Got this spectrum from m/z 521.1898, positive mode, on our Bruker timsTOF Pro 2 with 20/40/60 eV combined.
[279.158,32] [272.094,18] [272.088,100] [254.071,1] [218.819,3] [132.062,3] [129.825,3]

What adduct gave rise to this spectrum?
[2M+Na]+
Give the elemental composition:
C13H15NO4
